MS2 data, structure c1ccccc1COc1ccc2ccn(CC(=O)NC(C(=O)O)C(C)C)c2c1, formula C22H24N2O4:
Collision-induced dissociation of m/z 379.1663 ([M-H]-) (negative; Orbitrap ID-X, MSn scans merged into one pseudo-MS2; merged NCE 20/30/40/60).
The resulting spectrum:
**BIG PEAKS (> 30 %)** 116.071; 131.037; 132.045; 144.045; 379.164
**MID-SIZE PEAKS (5–30 %)** 104.050; 116.050; 145.052; 158.060; 243.112; 244.120; 288.110; 335.174
**SMALL PEAKS (≤ 5 %)** 146.060; 185.084; 222.091
